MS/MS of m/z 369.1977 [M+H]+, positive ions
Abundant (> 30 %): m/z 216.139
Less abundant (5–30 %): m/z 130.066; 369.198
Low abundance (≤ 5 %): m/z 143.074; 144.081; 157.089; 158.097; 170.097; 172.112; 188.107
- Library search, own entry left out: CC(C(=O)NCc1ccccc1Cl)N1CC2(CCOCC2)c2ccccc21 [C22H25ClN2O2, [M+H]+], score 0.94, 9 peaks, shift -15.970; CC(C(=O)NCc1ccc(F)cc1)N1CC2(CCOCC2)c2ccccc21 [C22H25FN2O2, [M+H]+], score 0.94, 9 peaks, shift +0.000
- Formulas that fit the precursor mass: C22H25FN2O2 (+1.1 ppm), C14H32N4O3S2 (-3.1 ppm), C27H25F (-9.8 ppm), C12H29FN8S2 (-9.9 ppm); 55 CHNOPSFCl formulas within 10 ppm
- Proposed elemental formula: C22H25FN2O2
- What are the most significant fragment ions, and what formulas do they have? 170.097 C12H12N+, 144.081 C10H10N+
- Total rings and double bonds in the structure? 11
- Functional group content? amide, aniline nitrogen, benzene ring, aryl fluoride
- Structure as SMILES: CC(C(=O)NCc1ccccc1F)N1CC2(CCOCC2)c2ccccc21
- Name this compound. 2-{1,2-dihydrospiro[indole-3,4'-oxan]-1-yl}-N-[(2-fluorophenyl)methyl]propanamide
- MS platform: Bruker timsTOF Pro 2
- CE: 20/40/60 eV combined
- CCS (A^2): 189.7
